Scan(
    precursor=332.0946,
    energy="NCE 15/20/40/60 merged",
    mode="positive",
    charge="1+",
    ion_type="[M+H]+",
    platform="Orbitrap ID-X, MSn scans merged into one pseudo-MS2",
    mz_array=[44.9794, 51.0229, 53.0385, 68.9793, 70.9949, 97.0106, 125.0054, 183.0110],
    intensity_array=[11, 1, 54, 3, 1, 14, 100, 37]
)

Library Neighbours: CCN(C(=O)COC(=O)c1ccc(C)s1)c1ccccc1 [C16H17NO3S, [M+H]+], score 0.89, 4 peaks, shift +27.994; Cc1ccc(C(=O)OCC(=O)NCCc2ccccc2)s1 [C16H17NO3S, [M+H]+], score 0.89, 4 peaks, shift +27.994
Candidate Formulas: C10H12ClF2N9 (+0.3 ppm), C12H24Cl2NO3P (+0.7 ppm), C17H17NO4S (-1.5 ppm); 34 CHNOPSFCl formulas within 5 ppm
Formula: C17H17NO4S
Rdbe: 10
Smiles: Cc1ccc2c(c1)N(C(=O)COC(=O)c1ccc(C)s1)CCO2
